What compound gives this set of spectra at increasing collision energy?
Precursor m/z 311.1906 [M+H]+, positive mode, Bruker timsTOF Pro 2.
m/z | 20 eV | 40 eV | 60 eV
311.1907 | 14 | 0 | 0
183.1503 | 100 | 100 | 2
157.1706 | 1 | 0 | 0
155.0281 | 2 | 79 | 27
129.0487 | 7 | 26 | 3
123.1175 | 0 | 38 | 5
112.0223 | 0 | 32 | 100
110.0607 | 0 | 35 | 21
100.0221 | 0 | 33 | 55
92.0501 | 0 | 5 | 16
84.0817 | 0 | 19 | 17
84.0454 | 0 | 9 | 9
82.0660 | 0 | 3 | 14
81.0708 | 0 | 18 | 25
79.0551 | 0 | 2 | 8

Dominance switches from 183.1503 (C10H19N2O+) to 112.0223 (C5H6NS+) across the collision energy range.
1. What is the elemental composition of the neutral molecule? C15H26N4OS
2. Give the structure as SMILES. CC1(C)CC(NC(=O)NCCc2nccs2)CC(C)(C)N1
